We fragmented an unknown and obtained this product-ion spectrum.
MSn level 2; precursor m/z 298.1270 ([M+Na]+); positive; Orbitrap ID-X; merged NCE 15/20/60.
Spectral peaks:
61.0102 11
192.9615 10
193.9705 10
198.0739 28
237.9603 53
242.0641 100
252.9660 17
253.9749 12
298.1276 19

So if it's [M+Na]+, the molecule itself is 298.1270 - 22.9892 = 275.1378 Da.
7 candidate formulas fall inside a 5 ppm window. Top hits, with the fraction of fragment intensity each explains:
C10H21ClF3N3 +0.6 ppm, 53%
C8H17F4N5O +3.1 ppm, 53%
C12H21NO6 +3.2 ppm, 53%
Rather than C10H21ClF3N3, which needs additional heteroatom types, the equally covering C12H21NO6 is selected (+3.2 ppm, RDBE 3).
Consistent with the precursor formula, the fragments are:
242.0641 C8H13NNaO6+, loss of butene (C4H8)
198.0739 C7H13NNaO4+, loss of C5H8O2 (Boc group as isobutene + CO2)
Each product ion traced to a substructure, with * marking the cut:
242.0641 *OC(=O)N1CC(CO)OC(C(=O)OC)C1
198.0739 *N1CC(CO)OC(C(=O)OC)C1
The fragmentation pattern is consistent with COC(=O)C1CN(C(=O)OC(C)(C)C)CC(CO)O1, formula C12H21NO6.
